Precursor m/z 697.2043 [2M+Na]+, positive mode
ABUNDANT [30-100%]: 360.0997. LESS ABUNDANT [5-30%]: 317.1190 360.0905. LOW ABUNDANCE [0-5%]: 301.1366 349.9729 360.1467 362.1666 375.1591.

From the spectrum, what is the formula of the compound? C18H15N3O4. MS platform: Bruker timsTOF Pro 2. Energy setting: 20 eV. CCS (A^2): 278.1.
